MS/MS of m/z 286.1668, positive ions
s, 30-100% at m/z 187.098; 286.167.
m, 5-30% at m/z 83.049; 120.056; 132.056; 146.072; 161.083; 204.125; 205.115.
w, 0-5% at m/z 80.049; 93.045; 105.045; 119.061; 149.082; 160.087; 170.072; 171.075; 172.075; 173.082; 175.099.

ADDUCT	[M+H]+
FORMULA	C15H19N5O
FRAGMENTS	204.125 C10H14N5+; 187.098 C10H11N4+; 161.083 C8H9N4+; 146.072 C8H8N3+; 132.056 C7H6N3+; 120.056 C6H6N3+; 119.061 C7H7N2+; 83.049 C5H7O+
SMILES	c1cn2nc(C)cc2c(N2CC(NC(=O)C3CC3C)C2)n1
INSTRUMENT	Bruker timsTOF Pro 2
COLLISION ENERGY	20/40/60 eV combined
CCS	170.4
